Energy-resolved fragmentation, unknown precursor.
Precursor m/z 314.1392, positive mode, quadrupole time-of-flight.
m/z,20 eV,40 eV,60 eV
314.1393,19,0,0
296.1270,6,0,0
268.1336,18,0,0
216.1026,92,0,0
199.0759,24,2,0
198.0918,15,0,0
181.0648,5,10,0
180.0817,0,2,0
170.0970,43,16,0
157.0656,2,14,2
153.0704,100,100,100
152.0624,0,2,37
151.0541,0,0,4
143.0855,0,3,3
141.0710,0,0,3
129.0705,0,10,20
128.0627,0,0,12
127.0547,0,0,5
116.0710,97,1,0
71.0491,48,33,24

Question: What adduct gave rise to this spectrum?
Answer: [M+H]+
Question: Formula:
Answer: C18H19NO4
Question: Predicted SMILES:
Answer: O=C(O)C(Cc1cccc2ccccc12)NC(=O)C1CCCO1
